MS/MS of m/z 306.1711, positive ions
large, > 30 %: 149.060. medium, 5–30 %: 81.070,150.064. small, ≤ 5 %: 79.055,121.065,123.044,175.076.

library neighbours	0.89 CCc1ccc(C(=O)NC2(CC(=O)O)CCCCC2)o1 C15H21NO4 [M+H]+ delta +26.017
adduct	[M+H]+
neutral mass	305.1627
candidate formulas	C14H24FNO5 (-0.1 ppm), C17H23NO4 (+3.7 ppm), C14H27NO4S (-7.4 ppm); 19 CHNOPSFCl formulas within 10 ppm
formula	C17H23NO4
fragments	149.060 C9H9O2+; 121.065 C8H9O+; 81.070 C6H9+
smiles	COCC(=O)NCC1(c2ccc3c(c2)OCCO3)CCCC1
name	N-{[1-(2,3-dihydro-1,4-benzodioxin-6-yl)cyclopentyl]methyl}-2-methoxyacetamide
instrument	Bruker timsTOF Pro 2
collision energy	40 eV
ccs	171.7
